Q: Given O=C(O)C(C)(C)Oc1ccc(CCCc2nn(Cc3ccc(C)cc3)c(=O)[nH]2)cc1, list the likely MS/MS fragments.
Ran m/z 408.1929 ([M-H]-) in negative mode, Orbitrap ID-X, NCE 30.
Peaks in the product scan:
322.1548 100 C19H20N3O2- / 85.0290 8 C4H5O2-
